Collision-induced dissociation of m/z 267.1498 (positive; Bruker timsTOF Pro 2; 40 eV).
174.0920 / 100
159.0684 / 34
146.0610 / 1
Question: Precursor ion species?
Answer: [M+H]+
Question: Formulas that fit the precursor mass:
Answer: C17H18N2O (+2.3 ppm), C7H16F2N8O (+3.8 ppm), C16H23ClO (-4.6 ppm), C12H18F4N2 (+7.2 ppm); 13 CHNOPSFCl formulas within 10 ppm
Question: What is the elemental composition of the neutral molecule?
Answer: C17H18N2O
Question: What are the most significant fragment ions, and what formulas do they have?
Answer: 174.0920 C11H12NO+, 159.0684 C10H9NO+
Question: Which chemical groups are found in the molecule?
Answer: nitrile; benzene ring; pyridine
Question: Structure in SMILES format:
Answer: CCc1cc(OCC2(CC#N)CC2)c2ccccc2n1
